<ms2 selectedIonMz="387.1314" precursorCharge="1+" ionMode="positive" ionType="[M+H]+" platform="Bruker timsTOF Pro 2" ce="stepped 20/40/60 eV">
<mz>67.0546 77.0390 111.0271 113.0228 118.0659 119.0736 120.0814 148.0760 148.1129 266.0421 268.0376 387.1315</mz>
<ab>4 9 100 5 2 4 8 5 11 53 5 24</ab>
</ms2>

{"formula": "C19H22N4OS2", "smiles": "CCc1ccc(NC(=O)C(C)Sc2nncn2CCc2cccs2)cc1"}
